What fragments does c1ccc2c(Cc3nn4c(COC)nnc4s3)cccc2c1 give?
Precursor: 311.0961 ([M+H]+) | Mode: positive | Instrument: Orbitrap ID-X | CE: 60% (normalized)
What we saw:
strong (>30%): 141.069 [C11H9+] 83.990
medium (5-30%): 56.979
weak (<5%): 152.062 115.054
